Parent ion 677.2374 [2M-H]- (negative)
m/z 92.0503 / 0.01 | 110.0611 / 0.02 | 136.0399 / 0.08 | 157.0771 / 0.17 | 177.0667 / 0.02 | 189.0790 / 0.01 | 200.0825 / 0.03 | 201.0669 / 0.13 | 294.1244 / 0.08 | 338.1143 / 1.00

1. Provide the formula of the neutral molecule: C18H17N3O4
2. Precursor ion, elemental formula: C36H33N6O8-
3. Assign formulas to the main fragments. 338.1143 C18H16N3O4-, 294.1244 C17H16N3O2-, 201.0669 C11H9N2O2-, 157.0771 C10H9N2-, 136.0399 C7H6NO2-
4. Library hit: 2-methyl-5-{[(5-methyl-1-phenyl-1H-pyrazol-4-yl)formamido]methyl}furan-3-carboxylic acid
5. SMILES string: Cc1oc(CNC(=O)c2cnn(-c3ccccc3)c2C)cc1C(=O)O
6. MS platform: Bruker timsTOF Pro 2
7. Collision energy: 20/40/60 eV combined
8. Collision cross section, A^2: 261.3
